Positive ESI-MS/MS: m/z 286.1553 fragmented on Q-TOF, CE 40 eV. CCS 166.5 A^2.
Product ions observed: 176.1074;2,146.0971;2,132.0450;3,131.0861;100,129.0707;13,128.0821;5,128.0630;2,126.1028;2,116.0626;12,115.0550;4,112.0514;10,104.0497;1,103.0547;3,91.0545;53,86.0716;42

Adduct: [M+H]+
Neutral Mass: 285.1477
Precursor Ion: C16H20N3O2+
Fragments: 131.0861 C10H11+; 129.0707 C10H9+; 128.0821 C5H10N3O+; 116.0626 C9H8+; 115.0550 C9H7+; 112.0514 C4H6N3O+; 91.0545 C7H7+; 86.0716 C3H8N3+
Diagnostic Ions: 91.0545 = benzyl/tropylium
Formula: C16H19N3O2
Rdbe: 9
Groups: amide; benzene ring
Smiles: CC(=O)NCCc1noc(C(c2ccccc2)C2CC2)n1
Name: N-(2-{5-[cyclopropyl(phenyl)methyl]-1,2,4-oxadiazol-3-yl}ethyl)acetamide
